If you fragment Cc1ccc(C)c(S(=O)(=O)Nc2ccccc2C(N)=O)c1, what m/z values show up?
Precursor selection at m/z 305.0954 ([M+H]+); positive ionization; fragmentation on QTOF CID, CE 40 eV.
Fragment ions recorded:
Big peaks, above 30% of base peak: 105.070 [C8H9+], 119.037 [C7H5NO+], 209.084, 224.107
Mid-size peaks, 5-30%: 77.039 [C6H5+], 79.054 [C6H7+], 92.026, 92.050 [C6H6N+], 103.054 [C8H7+], 136.063 [C7H8N2O+], 165.996 [C7H4NO2S+], 180.082, 181.090, 194.095, 208.077, 222.092, 223.099
Small peaks, below 5%: 194.099, 208.068, 210.093
